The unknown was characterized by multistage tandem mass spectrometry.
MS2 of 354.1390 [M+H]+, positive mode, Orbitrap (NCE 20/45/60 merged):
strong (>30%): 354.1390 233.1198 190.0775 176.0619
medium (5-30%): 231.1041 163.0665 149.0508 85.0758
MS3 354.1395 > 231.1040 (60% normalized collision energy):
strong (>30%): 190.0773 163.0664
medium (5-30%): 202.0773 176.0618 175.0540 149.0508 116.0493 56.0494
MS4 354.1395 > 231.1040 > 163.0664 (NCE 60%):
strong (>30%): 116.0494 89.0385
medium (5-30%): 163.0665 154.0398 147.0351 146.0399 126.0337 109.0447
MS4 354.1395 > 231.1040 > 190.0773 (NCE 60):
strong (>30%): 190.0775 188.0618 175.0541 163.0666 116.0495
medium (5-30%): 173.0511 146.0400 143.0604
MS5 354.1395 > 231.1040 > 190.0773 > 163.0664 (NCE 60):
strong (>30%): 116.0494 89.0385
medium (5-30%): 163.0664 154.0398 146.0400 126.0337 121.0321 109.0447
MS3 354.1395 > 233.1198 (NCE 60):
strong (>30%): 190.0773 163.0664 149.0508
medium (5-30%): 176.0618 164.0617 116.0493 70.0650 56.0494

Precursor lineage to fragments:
C15H21FN5O2S+ -(C3H9NO2S)-> C12H12FN4+ -(C2H3N)-> C10H9FN3+ -(CHN)-> C9H8FN2+
C15H21FN5O2S+ -(C3H7NO2S)-> C12H14FN4+
Give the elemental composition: C15H20FN5O2S
Deduced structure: CC(C)NS(=O)(=O)N1CCN(c2ncnc3c(F)cccc23)CC1
